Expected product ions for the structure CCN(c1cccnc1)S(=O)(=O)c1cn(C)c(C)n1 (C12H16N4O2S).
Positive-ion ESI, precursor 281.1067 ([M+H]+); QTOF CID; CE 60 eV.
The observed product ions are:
strong (>30%): 107.061
medium (5-30%): 78.034 79.042 80.050
weak (<5%): 121.076
